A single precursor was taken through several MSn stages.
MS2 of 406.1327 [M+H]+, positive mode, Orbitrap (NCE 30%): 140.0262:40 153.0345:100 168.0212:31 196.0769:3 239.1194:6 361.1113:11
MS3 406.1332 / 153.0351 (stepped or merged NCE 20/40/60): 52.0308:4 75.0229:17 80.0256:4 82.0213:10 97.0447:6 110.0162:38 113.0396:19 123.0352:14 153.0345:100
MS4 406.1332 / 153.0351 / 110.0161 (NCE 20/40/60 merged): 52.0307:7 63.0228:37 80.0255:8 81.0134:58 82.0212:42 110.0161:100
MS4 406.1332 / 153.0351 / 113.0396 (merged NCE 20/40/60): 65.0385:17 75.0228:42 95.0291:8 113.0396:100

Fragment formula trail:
C20H22ClFN3O3+, minus C12H16ClN3O gives C8H6FO2+, minus C2H3O gives C6H3FO+
C20H22ClFN3O3+, minus C12H16ClN3O gives C8H6FO2+, minus C2O gives C6H6FO+
Which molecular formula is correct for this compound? C20H21ClFN3O3. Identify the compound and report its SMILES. N1(C(C(N)=O)c2ccc(Cl)cc2)CCN(C(=O)c2cc(F)ccc2OC)CC1.
